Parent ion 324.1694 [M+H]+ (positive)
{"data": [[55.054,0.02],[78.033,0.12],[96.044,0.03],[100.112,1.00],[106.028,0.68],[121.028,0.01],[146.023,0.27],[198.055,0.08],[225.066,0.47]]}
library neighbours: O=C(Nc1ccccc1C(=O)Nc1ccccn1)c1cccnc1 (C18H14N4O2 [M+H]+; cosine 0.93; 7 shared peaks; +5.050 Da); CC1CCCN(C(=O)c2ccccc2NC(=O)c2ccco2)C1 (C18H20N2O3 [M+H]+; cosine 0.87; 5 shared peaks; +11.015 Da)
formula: C19H21N3O2
name: N-{2-[(4-methyl-1-piperidinyl)carbonyl]phenyl}nicotinamide
smiles: CC1CCN(C(=O)c2ccccc2NC(=O)c2cccnc2)CC1
instrument: Orbitrap ID-X
collision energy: 60% (normalized)
